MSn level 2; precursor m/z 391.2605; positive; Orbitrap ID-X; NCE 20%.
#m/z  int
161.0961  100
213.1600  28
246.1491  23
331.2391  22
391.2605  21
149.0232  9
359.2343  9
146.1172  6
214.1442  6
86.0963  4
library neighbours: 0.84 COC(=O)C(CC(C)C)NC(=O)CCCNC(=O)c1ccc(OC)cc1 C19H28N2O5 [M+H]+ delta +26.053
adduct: [M+H]+
candidate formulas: C20H39O5P (-0.7 ppm), C15H34N8O2S (+1.7 ppm), C22H34N2O4 (+3.5 ppm); 16 CHNOPSFCl formulas within 5 ppm
formula: C22H34N2O4
fragments: 246.1491 C15H20NO2+, 213.1600 C11H21N2O2+, 161.0961 C11H13O+
diagnostic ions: 86.0963 = leucine/isoleucine immonium
groups: ester, amide, methoxy, benzene ring
smiles: C(CNC(=O)c1ccc(C(C)(C)C)cc1)CC(=O)NC(CC(C)C)C(=O)OC
